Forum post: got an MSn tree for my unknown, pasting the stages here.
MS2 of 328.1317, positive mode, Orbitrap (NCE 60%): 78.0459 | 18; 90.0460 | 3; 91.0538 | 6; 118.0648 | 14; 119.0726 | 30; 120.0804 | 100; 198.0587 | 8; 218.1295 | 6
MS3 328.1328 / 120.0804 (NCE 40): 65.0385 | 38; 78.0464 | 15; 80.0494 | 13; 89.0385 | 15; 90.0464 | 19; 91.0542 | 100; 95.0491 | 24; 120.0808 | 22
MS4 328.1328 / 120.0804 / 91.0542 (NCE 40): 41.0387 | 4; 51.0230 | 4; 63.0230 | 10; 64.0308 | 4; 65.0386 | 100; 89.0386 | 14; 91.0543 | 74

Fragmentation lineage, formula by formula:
C14H22N3O4S+, minus C6H12N2O4S gives C8H10N+, minus CH3N gives C7H7+
- Adduct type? [M+H]+
- Identify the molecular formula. C14H21N3O4S
- Best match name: 1-{[3-(N-methylmethanesulfonamido)phenyl]methyl}-3-(3-methyloxetan-3-yl)urea
- Proposed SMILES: CN(c1cccc(CNC(=O)NC2(C)COC2)c1)S(C)(=O)=O
